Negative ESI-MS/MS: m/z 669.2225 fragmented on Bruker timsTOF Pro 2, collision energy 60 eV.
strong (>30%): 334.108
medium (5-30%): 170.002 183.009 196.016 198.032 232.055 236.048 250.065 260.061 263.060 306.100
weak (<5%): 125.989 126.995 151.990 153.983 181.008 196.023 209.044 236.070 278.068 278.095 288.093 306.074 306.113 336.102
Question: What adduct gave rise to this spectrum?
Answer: [2M-H]-
Question: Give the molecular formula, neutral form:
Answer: C15H18ClN5O2
Question: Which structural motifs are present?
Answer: amide; benzene ring; piperidine; aryl chloride
Question: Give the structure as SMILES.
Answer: CCOc1cc(Cl)ccc1C(=O)N1CCCC(c2nn[nH]n2)C1
Question: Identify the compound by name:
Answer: 1-(4-chloro-2-ethoxybenzoyl)-3-(2H-1,2,3,4-tetrazol-5-yl)piperidine
